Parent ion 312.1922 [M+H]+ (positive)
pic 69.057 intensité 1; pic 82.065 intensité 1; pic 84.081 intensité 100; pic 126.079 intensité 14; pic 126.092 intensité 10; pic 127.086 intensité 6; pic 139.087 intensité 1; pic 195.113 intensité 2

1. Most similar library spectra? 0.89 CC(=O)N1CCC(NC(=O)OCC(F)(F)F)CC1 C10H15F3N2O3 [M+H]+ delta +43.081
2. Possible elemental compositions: C15H31ClFNS (-0.2 ppm), C15H25N3O4 (+1.3 ppm), C13H27F2N3OS (+2.0 ppm), C10H26ClN7O2 (+4.1 ppm); 20 CHNOPSFCl formulas within 10 ppm
3. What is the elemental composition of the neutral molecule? C15H25N3O4
4. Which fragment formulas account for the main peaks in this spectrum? 127.086 C6H11N2O+; 126.092 C7H12NO+; 126.079 C6H10N2O+; 84.081 C5H10N+
5. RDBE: 5
6. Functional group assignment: amide; lactam; methoxy; piperazine; pyrrolidine
7. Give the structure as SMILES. COCCN1CCN(C(=O)C2(C)CCN(C(C)=O)C2)CC1=O
8. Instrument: Bruker timsTOF Pro 2
9. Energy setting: 40 eV
10. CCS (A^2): 162.6
